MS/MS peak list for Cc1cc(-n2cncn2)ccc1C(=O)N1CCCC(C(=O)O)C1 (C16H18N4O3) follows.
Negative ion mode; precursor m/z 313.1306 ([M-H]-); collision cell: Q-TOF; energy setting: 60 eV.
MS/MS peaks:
Peak m/z: 68.0266, 106.0655, 116.0492, 130.0536, 131.0608, 157.0644, 158.0718
Height: 84, 2, 5, 100, 90, 61, 41
label: C2H2N3-, C7H8N-, C8H6N-, -, -, C11H9O-, C9H8N3-
Ion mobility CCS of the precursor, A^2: 178.5
